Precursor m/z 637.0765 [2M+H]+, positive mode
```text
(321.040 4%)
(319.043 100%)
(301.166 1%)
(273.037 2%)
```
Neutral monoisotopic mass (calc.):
318.0344
Which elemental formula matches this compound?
C11H14N2O5S2
double_bond_equivalents:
6
Which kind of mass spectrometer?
Bruker timsTOF Pro 2
Which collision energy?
20 eV
CCS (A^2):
230.8
